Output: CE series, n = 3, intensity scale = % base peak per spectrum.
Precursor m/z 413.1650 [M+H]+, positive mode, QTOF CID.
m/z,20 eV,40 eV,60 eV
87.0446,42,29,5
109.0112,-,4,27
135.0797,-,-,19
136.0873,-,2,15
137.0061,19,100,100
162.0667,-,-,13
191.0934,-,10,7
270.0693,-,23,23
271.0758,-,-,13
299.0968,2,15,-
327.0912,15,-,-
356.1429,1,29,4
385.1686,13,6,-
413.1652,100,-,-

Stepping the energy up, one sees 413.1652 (C21H25N4O3S+) lose its lead to 137.0061 (C7H5OS+).
Proposed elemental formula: C21H24N4O3S. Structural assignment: O=C1CN(c2ccc(NC(=O)c3ccccc3SCC3CCCO3)cn2)CCN1. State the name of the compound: 2-{[(oxolan-2-yl)methyl]sulfanyl}-N-[6-(3-oxopiperazin-1-yl)pyridin-3-yl]benzamide.
